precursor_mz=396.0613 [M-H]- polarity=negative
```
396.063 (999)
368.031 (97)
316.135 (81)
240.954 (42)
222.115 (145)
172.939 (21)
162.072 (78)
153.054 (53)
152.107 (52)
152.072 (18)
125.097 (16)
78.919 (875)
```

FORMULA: C18H21BrFNO3
PRECURSOR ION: C18H20BrFNO3-
GROUPS: carboxylic acid; amide; benzene ring; pyrrolidine; aryl fluoride; aryl bromide
SMILES: c1c(F)cc(C2CCCN2C(=O)C2CCC(C(=O)O)CC2)cc1Br
INSTRUMENT: Bruker timsTOF Pro 2
COLLISION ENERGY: 40 eV
CCS: 185.1
